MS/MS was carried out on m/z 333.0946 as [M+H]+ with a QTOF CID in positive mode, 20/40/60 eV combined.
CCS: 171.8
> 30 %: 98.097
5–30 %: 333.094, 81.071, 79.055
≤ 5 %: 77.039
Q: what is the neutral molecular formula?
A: C13H20N2O4S2
Q: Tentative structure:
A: COC(=O)c1scc(C)c1S(=O)(=O)NC1(CN)CCCC1
